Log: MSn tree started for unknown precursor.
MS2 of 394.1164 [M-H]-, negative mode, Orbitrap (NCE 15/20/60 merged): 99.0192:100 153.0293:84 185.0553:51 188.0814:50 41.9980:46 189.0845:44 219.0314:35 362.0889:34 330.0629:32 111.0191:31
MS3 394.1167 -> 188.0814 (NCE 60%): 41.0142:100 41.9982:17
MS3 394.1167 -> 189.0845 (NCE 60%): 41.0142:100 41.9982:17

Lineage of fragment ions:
C18H21ClN3O5- -(C11H9ClNO)-> C7H12N2O4-
- What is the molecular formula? C18H22ClN3O5
- Annotation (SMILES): C(=O)(OC)C(CCC(=O)OC)NC(=O)NCCc1c[nH]c2ccc(Cl)cc12
